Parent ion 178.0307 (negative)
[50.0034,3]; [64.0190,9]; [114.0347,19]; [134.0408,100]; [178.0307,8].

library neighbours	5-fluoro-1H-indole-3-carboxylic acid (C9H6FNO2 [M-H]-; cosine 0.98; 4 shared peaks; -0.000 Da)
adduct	[M-H]-
formula	C9H6FNO2
fragments	134.0408 C8H5FN-, 114.0347 C8H4N-
neutral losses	CO2 (carbon dioxide) to 134.0408
smiles	O=C(O)c1cc2cc(F)ccc2[nH]1
name	5-Fluoroindole-2-carboxylic acid
instrument	Orbitrap ID-X, MSn scans merged into one pseudo-MS2
collision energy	NCE 15/20/40/60 merged
